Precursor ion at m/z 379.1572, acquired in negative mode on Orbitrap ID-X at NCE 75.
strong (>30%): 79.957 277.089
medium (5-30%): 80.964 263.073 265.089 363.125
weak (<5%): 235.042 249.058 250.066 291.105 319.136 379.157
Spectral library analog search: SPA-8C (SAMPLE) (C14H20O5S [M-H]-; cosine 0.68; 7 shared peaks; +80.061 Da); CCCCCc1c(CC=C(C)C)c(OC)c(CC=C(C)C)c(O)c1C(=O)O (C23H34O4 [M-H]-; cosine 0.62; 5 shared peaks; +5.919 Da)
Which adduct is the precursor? [M-H]-
Composition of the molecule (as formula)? C20H28O5S
Sum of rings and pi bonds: 7
Please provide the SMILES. c12cc(C(C)C)c(S(=O)(=O)O)cc1C1(C)CCCC(C)(C(=O)O)C1CC2
Putative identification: Ecabet
